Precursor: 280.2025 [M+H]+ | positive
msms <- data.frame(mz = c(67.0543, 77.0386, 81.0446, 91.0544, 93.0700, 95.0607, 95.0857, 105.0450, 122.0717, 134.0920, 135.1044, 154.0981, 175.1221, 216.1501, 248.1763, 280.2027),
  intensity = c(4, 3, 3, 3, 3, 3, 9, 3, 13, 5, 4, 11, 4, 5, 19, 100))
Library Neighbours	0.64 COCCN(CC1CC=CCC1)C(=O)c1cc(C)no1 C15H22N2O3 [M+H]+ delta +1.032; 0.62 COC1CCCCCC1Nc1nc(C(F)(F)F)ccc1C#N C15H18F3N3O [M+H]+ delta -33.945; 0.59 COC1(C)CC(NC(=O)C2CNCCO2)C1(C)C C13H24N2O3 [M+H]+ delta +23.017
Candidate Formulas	C15H25N3O2 (+2.0 ppm), C10H26ClN7 (+5.0 ppm), C8H22FN9O (+7.5 ppm); 7 CHNOPSFCl formulas within 10 ppm
Formula	C15H25N3O2
Precursor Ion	C15H26N3O2+
Smiles	COCc1nc(C)cc(NC2CCCCCC2OC)n1
Instrument	Bruker timsTOF Pro 2
Collision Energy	stepped 20/40/60 eV
Ccs	172.0
